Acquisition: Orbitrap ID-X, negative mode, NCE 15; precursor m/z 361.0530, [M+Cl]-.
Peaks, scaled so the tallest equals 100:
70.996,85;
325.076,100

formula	C16H14N4O2S
fragments	325.076 C16H13N4O2S-
groups	amide; benzene ring; pyridine
smiles	c1c(CNC(=O)c2snnc2C)cccc1Oc1ccccn1
